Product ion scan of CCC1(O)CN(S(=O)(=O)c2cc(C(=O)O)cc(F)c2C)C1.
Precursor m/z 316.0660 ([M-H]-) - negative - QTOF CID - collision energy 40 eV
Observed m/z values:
Dominant (above 30% of base peak): 109.046 [C7H6F-]
Intermediate (5-30%): 173.008 [C7H6FO2S-], 153.035 [C8H6FO2-], 89.040 [C7H5-]
Ion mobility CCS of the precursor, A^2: 164.7
